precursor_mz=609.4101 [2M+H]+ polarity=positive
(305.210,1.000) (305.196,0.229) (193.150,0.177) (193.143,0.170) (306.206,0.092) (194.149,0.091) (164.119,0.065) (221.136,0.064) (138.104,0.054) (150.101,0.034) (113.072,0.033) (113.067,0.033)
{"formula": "C15H24N6O", "groups": "secondary amine", "smiles": "CC(C)c1nc2n(n1)CC(NCc1nnc(C(C)C)o1)CC2", "instrument": "Bruker timsTOF Pro 2", "collision_energy": "stepped 20/40/60 eV"}
